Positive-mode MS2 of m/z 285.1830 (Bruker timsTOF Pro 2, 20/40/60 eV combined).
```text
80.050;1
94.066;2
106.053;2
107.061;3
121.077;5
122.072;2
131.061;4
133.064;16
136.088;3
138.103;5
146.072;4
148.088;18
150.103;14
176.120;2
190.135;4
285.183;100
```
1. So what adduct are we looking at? [M+H]+
2. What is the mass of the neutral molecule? 284.1749
3. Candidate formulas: C12H21FN6O (-1.3 ppm), C14H24F4O (-2.1 ppm), C15H20N6 (+2.7 ppm), C14H24N2O4 (+7.4 ppm); 14 CHNOPSFCl formulas within 10 ppm
4. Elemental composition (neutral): C15H20N6
5. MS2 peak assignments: 150.103 C8H12N3+; 148.088 C8H10N3+; 138.103 C7H12N3+; 133.064 C7H7N3+; 121.077 C7H9N2+
6. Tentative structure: CCc1cc(N2CCCC2c2ccc(N)nn2)nc(C)n1
